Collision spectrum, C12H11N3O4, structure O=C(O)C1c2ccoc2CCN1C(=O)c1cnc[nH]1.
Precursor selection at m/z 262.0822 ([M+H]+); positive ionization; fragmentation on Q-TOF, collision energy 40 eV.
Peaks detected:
mz Intensity assignment
77.039 67 C6H5+
79.055 30 C6H7+
94.066 50 C6H8N+
95.025 999 C4H3N2O+
105.034 67 C7H5O+
109.029 30 C6H5O2+
122.061 285 C7H8NO+
123.045 41 C7H7O2+
124.051 26 C5H6N3O+
139.040 37 C7H7O3+
151.040 21 C8H7O3+
